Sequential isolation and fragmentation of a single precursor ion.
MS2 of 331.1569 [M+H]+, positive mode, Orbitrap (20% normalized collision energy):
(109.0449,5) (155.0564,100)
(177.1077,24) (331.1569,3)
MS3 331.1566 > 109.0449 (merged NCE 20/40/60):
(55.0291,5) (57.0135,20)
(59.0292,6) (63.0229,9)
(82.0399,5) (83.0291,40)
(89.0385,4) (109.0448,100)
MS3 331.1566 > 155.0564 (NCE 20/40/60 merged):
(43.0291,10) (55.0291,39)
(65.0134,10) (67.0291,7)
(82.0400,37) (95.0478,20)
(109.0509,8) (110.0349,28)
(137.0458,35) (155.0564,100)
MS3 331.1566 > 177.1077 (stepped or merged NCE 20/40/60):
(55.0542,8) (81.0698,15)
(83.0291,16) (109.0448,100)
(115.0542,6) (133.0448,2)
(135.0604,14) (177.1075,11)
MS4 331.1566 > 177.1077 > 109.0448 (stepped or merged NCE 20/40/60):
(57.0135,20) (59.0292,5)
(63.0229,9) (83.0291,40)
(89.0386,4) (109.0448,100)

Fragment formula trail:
C17H20FN4O2+ -(C10H14N4O2)-> C7H6F+
C17H20FN4O2+ -(C12H13F)-> C5H7N4O2+
C17H20FN4O2+ -(C5H6N4O2)-> C12H14F+ -(C5H8)-> C7H6F+
Q: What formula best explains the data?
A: C17H19FN4O2
Q: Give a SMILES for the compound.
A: O=C(NO)c1cnc(NC2(c3cccc(F)c3)CCCCC2)nc1
